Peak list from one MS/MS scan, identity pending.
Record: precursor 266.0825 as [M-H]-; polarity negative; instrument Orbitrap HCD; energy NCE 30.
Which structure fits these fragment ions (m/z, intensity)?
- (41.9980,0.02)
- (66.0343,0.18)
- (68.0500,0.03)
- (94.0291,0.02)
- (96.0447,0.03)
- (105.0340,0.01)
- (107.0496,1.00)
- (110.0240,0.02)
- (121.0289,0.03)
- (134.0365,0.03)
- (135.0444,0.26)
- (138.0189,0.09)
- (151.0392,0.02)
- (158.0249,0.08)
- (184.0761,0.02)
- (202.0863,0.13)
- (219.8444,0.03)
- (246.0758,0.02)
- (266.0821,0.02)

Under [M-H]-, neutral M equals 266.0825 + 1.0073 = 267.0898 Da.
Q: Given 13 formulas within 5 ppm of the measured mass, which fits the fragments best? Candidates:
C7H15FN5O3P +0.5 ppm, 97%
C16H13NO3 +0.9 ppm, 93%
C13H14FNO4 -3.4 ppm, 98%
C10H14N5O2P +4.7 ppm, 81%
Final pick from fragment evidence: C13H14FNO4, at -3.4 ppm, RDBE 7.
Candidate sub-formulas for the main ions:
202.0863 C12H12NO2-, loss of CHFO2
138.0189 C6H4NO3-, loss of C7H9FO
135.0444 C8H7O2-, loss of C5H6FNO2
134.0365 C8H6O2-, loss of C5H7FNO2
107.0496 C7H7O-, loss of C6H6FNO3
68.0500 C4H6N-, loss of C9H7FO4
66.0343 C4H4N-, loss of C9H9FO4
We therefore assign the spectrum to O=C(O)C1CC(F)CN1C(=O)OCc1ccccc1, a compound of formula C13H14FNO4.
Exact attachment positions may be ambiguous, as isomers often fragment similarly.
